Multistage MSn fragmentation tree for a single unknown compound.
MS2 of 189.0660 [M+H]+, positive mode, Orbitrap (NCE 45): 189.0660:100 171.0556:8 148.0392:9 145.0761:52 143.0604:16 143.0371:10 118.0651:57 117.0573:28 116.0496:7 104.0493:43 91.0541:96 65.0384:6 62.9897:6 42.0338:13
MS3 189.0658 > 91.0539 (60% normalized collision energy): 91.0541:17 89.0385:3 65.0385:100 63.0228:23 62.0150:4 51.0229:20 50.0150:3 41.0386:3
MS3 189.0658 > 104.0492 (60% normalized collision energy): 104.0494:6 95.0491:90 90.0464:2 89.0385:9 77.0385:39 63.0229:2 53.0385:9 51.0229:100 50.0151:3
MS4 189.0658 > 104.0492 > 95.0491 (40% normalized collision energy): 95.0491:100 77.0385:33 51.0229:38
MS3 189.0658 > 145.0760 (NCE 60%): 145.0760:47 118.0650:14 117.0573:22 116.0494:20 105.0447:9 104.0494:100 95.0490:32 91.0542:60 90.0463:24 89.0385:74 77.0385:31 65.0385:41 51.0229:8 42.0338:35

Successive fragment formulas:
C10H9N2O2+ -(CO2)-> C9H9N2+
- Proposed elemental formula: C10H8N2O2
- Canonical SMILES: O=C(O)c1ccc(-n2ccnc2)cc1
- What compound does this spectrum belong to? 4-(1H-Imidazol-1-yl)benzoic acid
